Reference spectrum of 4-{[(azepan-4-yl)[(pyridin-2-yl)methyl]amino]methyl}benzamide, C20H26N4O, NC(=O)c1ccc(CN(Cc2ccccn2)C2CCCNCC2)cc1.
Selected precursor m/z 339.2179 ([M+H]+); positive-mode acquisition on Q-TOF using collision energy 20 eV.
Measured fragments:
        Mass    rel. int.          ion
--------------------------------------
      98.096          100      C6H12N+
     339.218            7   C20H27N4O+
     242.129            7   C14H16N3O+
     149.060            5
     176.119            3    C10H14N3+
CCS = 181.5
